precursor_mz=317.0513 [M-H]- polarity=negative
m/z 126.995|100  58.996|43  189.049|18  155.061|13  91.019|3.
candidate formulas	C11H15ClF4N2S (+1.6 ppm), C16H15ClN2OS (-2.5 ppm), C17H10N4OS (+3.3 ppm); 39 CHNOPSFCl formulas within 5 ppm
formula	C16H15ClN2OS
precursor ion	C16H14ClN2OS-
fragments	189.049 C10H9N2S-; 126.995 C6H4ClO-; 58.996 C2H3S-
smiles	Clc1ccc(OCCSCc2nc3ccccc3[nH]2)cc1
instrument	Orbitrap ID-X, MSn scans merged into one pseudo-MS2
collision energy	merged NCE 15/20/40/60
